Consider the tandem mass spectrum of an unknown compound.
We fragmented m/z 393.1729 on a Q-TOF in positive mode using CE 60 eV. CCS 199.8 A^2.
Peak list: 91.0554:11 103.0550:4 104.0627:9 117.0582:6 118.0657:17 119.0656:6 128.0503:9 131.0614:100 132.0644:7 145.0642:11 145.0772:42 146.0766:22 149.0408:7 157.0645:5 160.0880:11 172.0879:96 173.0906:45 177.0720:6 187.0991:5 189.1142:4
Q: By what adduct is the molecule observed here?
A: [M+H]+
Q: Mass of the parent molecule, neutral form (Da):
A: 392.1649
Q: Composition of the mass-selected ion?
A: C22H22FN4O2+
Q: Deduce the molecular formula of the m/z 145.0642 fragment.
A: C10H9O+
Q: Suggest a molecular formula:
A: C22H21FN4O2
Q: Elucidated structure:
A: CC(NC(=O)C1CC12CCOc1ccc(F)cc12)c1ccc(-n2cncn2)cc1
